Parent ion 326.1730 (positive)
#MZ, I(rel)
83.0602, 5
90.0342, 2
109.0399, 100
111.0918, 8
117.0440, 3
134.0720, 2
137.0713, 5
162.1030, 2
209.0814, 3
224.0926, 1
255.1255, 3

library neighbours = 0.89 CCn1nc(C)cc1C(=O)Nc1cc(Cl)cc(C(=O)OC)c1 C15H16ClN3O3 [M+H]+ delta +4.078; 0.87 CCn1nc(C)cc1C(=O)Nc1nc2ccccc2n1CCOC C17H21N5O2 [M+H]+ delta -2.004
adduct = [M+H]+
candidate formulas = C13H28NO6P (+0.9 ppm), C16H19N7O (+1.9 ppm), C21H21F2N (+4.7 ppm), C12H25ClFN5O2 (-7.2 ppm), C13H23N7OS (-8.5 ppm); 33 CHNOPSFCl formulas within 10 ppm
formula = C16H19N7O
fragments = 137.0713 C7H9N2O+; 117.0440 C7H5N2+; 111.0918 C6H11N2+; 109.0399 C5H5N2O+; 83.0602 C4H7N2+
smiles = CCn1nc(C)cc1C(=O)Nc1cccc(-c2nnnn2CC)c1
name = 1-ethyl-N-[3-(1-ethyl-1H-1,2,3,4-tetrazol-5-yl)phenyl]-3-methyl-1H-pyrazole-5-carboxamide
instrument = Bruker timsTOF Pro 2
collision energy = 40 eV
ccs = 177.9
